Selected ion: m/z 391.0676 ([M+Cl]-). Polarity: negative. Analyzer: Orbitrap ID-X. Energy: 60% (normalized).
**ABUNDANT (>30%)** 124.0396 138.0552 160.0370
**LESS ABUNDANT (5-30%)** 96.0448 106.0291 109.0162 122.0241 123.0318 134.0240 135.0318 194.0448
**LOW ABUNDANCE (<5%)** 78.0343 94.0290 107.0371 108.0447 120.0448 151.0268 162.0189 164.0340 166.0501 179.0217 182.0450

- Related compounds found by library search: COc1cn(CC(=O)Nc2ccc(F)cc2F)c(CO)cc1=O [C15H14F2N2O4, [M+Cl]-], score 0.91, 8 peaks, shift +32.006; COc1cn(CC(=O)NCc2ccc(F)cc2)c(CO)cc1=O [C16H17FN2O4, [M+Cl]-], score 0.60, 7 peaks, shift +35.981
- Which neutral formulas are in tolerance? C16H15F3N2O4 (-0.5 ppm), C13H22ClFN2O4S (+2.6 ppm), C9H12F4N8O3 (+3.8 ppm), C11H19ClF2N6OS (-4.4 ppm); 55 CHNOPSFCl formulas within 5 ppm
- Which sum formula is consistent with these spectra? C16H15F3N2O4
- Fragment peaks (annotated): 162.0189 C8H4NO3-, 122.0241 C6H4NO2-
- Anyone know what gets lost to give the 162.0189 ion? C8H11ClF3NO
- Functional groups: amide; alcohol; methoxy; benzene ring; pyridine; trifluoromethyl
- Canonical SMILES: COc1cn(CC(=O)Nc2cccc(C(F)(F)F)c2)c(CO)cc1=O
